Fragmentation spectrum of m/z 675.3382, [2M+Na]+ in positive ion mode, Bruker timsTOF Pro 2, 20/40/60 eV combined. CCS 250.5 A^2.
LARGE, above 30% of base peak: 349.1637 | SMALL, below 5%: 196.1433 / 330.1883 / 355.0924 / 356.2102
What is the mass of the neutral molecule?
326.1743
Identify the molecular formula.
C18H22N4O2
Determine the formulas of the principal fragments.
349.1637 C18H22N4NaO2+
Compute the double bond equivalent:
10
In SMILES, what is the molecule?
CC(=O)N1CCC(NC(=O)Cn2cc(-c3ccccc3)cn2)CC1
